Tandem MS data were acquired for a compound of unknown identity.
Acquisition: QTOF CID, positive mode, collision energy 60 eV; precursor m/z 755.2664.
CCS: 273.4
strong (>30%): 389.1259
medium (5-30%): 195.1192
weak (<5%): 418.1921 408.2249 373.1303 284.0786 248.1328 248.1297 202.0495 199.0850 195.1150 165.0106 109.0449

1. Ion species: [2M+Na]+
2. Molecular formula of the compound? C21H19FN2O3
3. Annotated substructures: amide, imide, benzene ring, aryl fluoride
4. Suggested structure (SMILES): C=CCN(Cc1ccccc1F)C(=O)c1ccc(N2C(=O)CCC2=O)cc1
